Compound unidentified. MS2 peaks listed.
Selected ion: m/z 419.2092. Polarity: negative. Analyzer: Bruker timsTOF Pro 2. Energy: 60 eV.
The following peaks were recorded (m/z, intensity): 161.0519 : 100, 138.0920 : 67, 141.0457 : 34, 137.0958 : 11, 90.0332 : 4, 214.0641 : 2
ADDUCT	[M+HCOO]-
FORMULA	C20H27FN4O2
GROUPS	alcohol, urea, benzene ring, imidazole, aryl fluoride
SMILES	O=C(NCc1ccc(-n2ccnc2)c(F)c1)NC(CCO)C1CCCCC1
